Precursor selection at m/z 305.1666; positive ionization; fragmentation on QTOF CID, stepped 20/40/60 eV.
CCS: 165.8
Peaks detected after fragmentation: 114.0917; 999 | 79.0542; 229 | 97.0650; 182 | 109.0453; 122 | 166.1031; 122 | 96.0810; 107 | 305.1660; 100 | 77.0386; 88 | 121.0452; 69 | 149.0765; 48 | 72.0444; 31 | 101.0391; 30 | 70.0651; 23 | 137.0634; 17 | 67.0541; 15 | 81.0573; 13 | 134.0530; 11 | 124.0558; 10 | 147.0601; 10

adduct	[M+H]+
fragments	114.0917 C6H12NO+; 97.0650 C6H9O+; 79.0542 C6H7+
diagnostic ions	109.0453 = fluorobenzyl, 77.0386 = phenyl
formula	C17H21FN2O2
groups	urea, benzene ring, aryl fluoride
smiles	O=C(NCC1(c2ccc(F)cc2)CC1)NC1CC2CCC1O2
name	3-{[1-(4-fluorophenyl)cyclopropyl]methyl}-1-{7-oxabicyclo[2.2.1]heptan-2-yl}urea
